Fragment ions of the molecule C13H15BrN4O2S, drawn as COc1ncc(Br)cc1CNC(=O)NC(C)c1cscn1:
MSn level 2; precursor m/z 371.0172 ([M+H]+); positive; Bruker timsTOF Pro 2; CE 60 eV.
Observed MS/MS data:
169.960 7
112.022 100
91.042 4
90.034 4
85.011 20
Collision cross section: 175.0
